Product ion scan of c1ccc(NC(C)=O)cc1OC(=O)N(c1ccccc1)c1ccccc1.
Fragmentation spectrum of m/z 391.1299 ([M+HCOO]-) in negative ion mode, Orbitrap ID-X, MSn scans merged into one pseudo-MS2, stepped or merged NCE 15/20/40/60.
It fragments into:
345.124:100 44.998:92 168.081:45 134.024:5 150.056:5 176.035:4 133.053:4 108.045:2
